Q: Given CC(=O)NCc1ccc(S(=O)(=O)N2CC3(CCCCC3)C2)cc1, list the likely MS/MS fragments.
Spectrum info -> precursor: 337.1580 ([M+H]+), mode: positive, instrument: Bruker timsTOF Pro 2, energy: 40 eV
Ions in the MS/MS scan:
m/z (Th)  I
67.055  4.2
77.039  7.3
79.055  11.6
81.070  3.9
89.039  18.7
91.055  2.1
94.066  3.7
95.050  5.4
106.066  100.0
107.050  6.1
109.102  7.3
118.066  14.8
122.061  32.5
124.112  3.6
148.076  75.5
164.071  32.7
176.082  4.8
212.038  4.6
214.159  25.2
